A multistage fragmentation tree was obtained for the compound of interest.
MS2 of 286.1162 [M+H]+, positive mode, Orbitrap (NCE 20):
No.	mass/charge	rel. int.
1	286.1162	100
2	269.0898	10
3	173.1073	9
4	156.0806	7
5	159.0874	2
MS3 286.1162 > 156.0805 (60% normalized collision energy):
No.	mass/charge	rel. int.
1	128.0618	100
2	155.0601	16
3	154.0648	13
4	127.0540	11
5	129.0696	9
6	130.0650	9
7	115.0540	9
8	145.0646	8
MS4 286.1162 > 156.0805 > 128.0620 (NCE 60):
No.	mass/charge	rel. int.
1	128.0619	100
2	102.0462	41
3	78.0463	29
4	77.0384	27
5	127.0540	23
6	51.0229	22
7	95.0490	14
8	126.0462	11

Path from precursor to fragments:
C13H15F3N3O+ -(C2H5F3N2O)-> C11H10N+ -(CH2N)-> C10H8+
1. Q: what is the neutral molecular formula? C13H14F3N3O
2. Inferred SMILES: Nc1cc2c(cc1N)C1CC2CN(C(=O)C(F)(F)F)C1
